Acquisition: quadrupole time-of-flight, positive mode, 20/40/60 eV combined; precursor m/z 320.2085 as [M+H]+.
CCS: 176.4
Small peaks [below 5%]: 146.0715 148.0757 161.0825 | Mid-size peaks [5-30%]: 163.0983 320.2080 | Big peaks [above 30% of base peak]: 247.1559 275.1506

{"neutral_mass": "319.2008", "formula": "C16H25N5O2", "smiles": "CN(C)C(=O)C1CCCN1c1nccc(NC2CCCOC2)n1"}
